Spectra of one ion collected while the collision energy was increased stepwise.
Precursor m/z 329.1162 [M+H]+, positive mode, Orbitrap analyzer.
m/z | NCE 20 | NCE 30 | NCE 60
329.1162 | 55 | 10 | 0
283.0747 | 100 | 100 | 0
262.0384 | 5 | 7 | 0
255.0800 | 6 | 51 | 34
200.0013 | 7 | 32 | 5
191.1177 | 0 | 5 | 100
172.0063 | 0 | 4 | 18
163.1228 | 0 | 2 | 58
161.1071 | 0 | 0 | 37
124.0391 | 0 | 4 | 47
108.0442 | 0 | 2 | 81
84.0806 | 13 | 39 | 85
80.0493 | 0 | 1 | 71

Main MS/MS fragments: 283.0747 C12H15N2O4S+, 255.0800 C11H15N2O3S+, 200.0013 C7H6NO4S+, 172.0063 C6H6NO3S+, 124.0391 C6H6NO2+, 108.0442 C6H6NO+, 84.0806 C5H10N+, 80.0493 C5H6N+
What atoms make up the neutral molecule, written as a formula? C14H20N2O5S
Tentative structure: O(CC)C(=O)Cn1cc(S(=O)(=O)N2CCCCC2)ccc1=O
Name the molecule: ETHYL 2-[2-OXO-5-(PIPERIDINE-1-SULFONYL)-1,2-DIHYDROPYRIDIN-1-YL]ACETATE
